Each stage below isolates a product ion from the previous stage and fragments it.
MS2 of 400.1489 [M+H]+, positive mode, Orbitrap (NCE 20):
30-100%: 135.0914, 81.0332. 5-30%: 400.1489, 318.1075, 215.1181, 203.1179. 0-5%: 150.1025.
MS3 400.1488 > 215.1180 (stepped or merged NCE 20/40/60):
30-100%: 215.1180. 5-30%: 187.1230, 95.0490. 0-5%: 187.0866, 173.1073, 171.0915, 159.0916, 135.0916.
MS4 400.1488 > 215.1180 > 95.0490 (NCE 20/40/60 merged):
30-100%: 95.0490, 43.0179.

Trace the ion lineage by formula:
C21H23FN3O2S+ -(C8H8FNOS)-> C13H15N2O+ -(C7H8N2)-> C6H7O+
formula: C21H22FN3O2S
smiles: Cn1nc(CN(Cc2ccco2)C(=O)CSc2ccc(F)cc2)c2c1CCC2
